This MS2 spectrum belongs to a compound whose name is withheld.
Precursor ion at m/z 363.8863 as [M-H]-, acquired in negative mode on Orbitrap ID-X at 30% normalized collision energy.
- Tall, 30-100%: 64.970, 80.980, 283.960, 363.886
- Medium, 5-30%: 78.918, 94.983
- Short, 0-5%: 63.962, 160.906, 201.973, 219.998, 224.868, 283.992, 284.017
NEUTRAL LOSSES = BrH (hydrogen bromide) to 283.960
FORMULA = C11H9BrClNO2S2
NAME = 5-bromo-N-(4-chlorobenzyl)-2-thiophenesulfonamide
SMILES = O=S(=O)(NCc1ccc(Cl)cc1)c1ccc(Br)s1
